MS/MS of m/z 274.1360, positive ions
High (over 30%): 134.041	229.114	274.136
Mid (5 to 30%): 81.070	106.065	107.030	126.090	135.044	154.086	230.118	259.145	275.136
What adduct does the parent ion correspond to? [M+H-H2O]+. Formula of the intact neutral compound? C15H18FN3O2. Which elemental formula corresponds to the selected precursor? C15H17FN3O+. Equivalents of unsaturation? 8. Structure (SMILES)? N#Cc1ccc(F)cc1CN1CCCC(O)(CC(N)=O)C1. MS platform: Bruker timsTOF Pro 2. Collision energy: 20/40/60 eV combined. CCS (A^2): 158.4.
